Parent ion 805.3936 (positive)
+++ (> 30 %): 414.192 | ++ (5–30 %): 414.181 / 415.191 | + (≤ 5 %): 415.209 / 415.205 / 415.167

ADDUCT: [2M+Na]+
FORMULA: C22H25N5O2
INSTRUMENT: Bruker timsTOF Pro 2
COLLISION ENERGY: 20 eV
CCS: 287.2
